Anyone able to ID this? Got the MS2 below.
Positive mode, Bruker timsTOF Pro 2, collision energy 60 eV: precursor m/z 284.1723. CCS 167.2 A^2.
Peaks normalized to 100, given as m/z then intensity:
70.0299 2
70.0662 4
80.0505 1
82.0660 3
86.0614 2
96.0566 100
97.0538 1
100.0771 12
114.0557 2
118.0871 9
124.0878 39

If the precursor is [M+H]+, then M = 284.1723 - 1.0073 = 283.1650 Da.
Only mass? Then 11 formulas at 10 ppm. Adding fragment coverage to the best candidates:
C9H22FN5O4 -2.0 ppm, 96%
C12H21N5O3 +2.1 ppm, 100%
C10H26N3O4P -3.8 ppm, 95%
C10H18FN9 -6.7 ppm, 84%
C9H25N5O3S -9.8 ppm, 16%
The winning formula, C12H21N5O3, shows a +2.1 ppm deviation and RDBE 5.
Peak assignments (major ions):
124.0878 C6H10N3+, loss of C6H12N2O3
118.0871 C5H12NO2+, loss of C7H10N4O
100.0771 C5H10NO+, loss of C7H12N4O2; methylene-morpholinium
96.0566 C4H6N3+, loss of C8H16N2O3
70.0662 C4H8N+, loss of C8H14N4O3
Candidate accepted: CCn1nc(C)c(CNC(=O)N2CCOCC2CO)n1, C12H21N5O3.
